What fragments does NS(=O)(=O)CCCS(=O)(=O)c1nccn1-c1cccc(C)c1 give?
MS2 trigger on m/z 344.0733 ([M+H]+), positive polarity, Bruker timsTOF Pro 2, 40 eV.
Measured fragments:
over 30%	146.061 159.093 [C10H11N2+] 177.049 [C9H9N2S+] 199.124 205.044 [C10H9N2OS+] 263.085 [C13H15N2O2S+]
5 to 30%	99.002 [C3H3N2S+] 117.058 118.066 122.028 [C3H8NO2S+] 173.072
